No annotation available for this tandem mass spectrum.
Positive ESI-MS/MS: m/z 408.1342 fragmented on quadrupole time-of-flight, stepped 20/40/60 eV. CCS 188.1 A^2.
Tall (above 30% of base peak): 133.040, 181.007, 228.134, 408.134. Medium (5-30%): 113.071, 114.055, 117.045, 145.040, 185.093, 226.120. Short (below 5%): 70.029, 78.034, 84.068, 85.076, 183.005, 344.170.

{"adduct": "[M+H]+", "formula": "C17H21N5O5S", "smiles": "O=C(C(=O)N1CCN(S(=O)(=O)c2c[nH]c3ncccc23)CC1)N1CCOCC1"}
